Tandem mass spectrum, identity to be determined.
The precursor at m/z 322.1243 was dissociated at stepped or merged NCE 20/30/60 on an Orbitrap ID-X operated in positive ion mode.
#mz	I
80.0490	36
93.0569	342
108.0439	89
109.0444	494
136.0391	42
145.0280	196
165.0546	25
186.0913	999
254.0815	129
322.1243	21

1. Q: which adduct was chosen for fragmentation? [M+H]+
2. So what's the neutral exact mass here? 321.1165
3. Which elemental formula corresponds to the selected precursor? C20H17FNO2+
4. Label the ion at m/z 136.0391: C7H6NO2+
5. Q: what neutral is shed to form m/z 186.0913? C8H5FO
6. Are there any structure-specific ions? 109.0444 = fluorobenzyl
7. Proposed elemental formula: C20H16FNO2
8. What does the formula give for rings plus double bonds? 13
9. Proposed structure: O=C(Cc1cccc(F)c1)Nc1ccccc1Oc1ccccc1
